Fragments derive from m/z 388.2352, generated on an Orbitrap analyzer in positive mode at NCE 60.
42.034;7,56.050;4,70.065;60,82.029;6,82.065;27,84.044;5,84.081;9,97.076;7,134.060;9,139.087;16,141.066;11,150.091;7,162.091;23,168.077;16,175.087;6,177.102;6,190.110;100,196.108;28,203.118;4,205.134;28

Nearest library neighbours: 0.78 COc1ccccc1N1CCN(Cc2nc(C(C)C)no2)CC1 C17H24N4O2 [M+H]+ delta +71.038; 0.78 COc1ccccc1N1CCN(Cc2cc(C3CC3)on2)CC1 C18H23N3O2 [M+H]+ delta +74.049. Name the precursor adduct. [M+H]+. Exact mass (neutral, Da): 387.2270. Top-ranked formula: C20H29N5O3. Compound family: Diazinanes / Piperazines. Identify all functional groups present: methoxy, tertiary amine, aniline nitrogen, benzene ring, piperazine, pyrimidine. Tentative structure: COc1ccccc1N1CCN(CCCNc2cc(=O)n(C)c(=O)n2C)CC1. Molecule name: urapidil.
